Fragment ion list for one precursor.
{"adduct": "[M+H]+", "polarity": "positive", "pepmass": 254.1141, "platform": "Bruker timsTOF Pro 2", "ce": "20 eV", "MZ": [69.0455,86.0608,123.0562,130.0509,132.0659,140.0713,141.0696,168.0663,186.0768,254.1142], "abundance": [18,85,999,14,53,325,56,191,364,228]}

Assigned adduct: [M+H]+. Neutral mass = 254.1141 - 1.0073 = 253.1068 Da.
Mass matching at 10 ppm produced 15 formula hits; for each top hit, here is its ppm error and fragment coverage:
C11H15N3O4 +2.2 ppm, 97%
C9H17F2N3OS +3.1 ppm, 35%
C6H16ClN7O2 +5.6 ppm, 49%
C9H12FN7O -7.6 ppm, 70%
m/z 132.0659 fits C5H10NO3+ from C11H15N3O4 but has no sub-formula in C9H12FN7O.
Highest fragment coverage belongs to C11H15N3O4, which deviates by +2.2 ppm and has RDBE 6.
Key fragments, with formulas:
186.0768 C8H12NO4+, loss of C3H4N2
168.0663 C8H10NO3+, loss of C3H6N2O
140.0713 C7H10NO2+, loss of C4H6N2O2
132.0659 C5H10NO3+, loss of C6H6N2O
123.0562 C6H7N2O+, loss of C5H9NO3
86.0608 C4H8NO+, loss of C7H8N2O3
Annotated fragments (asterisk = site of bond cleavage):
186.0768 *CCC(=O)N1CCOCC1C(=O)O
168.0663 *CCC(=O)N1CCOCC1C(*)=O
140.0713 *CCC(=O)N1CCOCC1*
132.0659 *N1CCOCC1C(=O)O
Formula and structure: C11H15N3O4; O=C(O)C1COCCN1C(=O)CCn1cccn1
